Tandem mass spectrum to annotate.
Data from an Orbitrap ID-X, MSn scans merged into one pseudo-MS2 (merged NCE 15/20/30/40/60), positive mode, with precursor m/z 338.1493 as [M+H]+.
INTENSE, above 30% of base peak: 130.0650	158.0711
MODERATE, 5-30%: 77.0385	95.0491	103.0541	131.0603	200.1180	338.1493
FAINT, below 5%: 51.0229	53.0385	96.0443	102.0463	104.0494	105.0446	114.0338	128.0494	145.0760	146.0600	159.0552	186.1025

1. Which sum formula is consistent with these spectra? C19H19N3O3
2. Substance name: Voxelotor
3. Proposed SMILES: CC(C)n1nccc1-c1ncccc1COc1cccc(O)c1C=O
